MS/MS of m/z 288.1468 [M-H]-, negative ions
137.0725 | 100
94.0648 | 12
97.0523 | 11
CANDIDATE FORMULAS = C14H19N5O2 (+0.7 ppm), C9H22F3N5S (-2.5 ppm), C11H20FN5O3 (-3.3 ppm), C12H24N3O3P (-5.0 ppm), C12H18F3N5 (+9.2 ppm); 12 CHNOPSFCl formulas within 10 ppm
FORMULA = C14H19N5O2
FRAGMENTS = 137.0725 C7H9N2O-; 97.0523 C3H5N4-; 94.0648 C6H8N-
SMILES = Cc1cc(C(=O)NCc2nnc[nH]2)c(C)n1C1CCOC1
INSTRUMENT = Bruker timsTOF Pro 2
COLLISION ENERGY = 40 eV
CCS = 185.0
